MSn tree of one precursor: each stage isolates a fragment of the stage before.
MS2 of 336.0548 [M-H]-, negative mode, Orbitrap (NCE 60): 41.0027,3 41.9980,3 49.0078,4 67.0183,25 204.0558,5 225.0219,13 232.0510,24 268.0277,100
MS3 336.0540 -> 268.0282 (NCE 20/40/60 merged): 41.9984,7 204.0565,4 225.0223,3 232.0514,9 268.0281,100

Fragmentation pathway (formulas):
C18H11ClN3O2- -(C4H4O)-> C14H7ClN3O-
formula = C18H12ClN3O2
smiles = O=C(Nc1ccc(Cl)c(-c2nc3ccccc3[nH]2)c1)c1ccco1
